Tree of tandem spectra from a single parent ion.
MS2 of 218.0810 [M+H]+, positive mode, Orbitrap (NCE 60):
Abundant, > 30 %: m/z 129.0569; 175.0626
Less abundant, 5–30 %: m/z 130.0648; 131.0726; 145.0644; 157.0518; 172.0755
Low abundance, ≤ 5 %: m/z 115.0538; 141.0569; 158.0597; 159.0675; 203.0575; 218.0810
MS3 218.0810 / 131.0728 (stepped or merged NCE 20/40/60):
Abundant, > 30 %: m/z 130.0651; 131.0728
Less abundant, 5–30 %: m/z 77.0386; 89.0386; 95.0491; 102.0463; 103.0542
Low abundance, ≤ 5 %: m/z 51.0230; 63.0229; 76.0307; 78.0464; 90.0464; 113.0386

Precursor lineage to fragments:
C12H12NO3+, minus C3H3O3 gives C9H9N+
Question: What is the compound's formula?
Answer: C12H11NO3
Question: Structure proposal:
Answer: COc1ccc2cc(C(=O)O)c(C)nc2c1
Question: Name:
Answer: 7-methoxy-2-methylquinoline-3-carboxylic acid
